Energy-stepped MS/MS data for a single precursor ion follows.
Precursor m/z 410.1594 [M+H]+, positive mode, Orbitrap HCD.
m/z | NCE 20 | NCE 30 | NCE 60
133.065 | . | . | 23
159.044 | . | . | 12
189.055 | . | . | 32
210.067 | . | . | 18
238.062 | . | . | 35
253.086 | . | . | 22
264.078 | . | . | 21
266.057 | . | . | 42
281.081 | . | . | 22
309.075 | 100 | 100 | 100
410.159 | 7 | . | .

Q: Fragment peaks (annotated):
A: 309.075 C18H13O5+; 281.081 C17H13O4+; 266.057 C16H10O4+; 264.078 C17H12O3+; 253.086 C16H13O3+; 238.062 C15H10O3+; 189.055 C11H9O3+; 159.044 C10H7O2+
Q: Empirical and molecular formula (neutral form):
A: C23H23NO6
Q: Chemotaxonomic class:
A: Organoheterocyclic compounds > Benzopyrans > 1-benzopyrans
Q: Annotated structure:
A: COc1ccc2c(=O)c(Oc3ccc(C(=O)NCC4CCCO4)cc3)c(C)oc2c1
